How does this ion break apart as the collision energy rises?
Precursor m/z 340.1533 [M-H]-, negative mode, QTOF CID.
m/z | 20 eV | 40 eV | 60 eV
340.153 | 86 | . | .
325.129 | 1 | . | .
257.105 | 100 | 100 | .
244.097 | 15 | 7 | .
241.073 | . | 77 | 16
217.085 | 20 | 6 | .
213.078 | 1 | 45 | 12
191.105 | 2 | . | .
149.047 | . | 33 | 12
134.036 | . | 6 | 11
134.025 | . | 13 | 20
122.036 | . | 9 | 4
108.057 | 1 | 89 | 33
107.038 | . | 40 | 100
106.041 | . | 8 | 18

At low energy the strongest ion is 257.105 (C13H13N4O2-), but at high energy 107.038 (C4H3N4-) outgrows it.
Q: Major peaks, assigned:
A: 257.105 C13H13N4O2-, 241.073 C12H9N4O2-, 217.085 C9H9N6O-, 213.078 C11H9N4O-, 149.047 C6H5N4O-, 134.036 C6H4N3O-, 134.025 C7H4NO2-, 108.057 C5H6N3-
Q: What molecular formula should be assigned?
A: C16H19N7O2
Q: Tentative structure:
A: COc1ccccc1NC(=O)c1c(C)n[nH]c1NCc1cnnn1C
Q: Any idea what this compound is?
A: N-(2-methoxyphenyl)-3-methyl-5-{[(1-methyl-1H-1,2,3-triazol-5-yl)methyl]amino}-1H-pyrazole-4-carboxamide
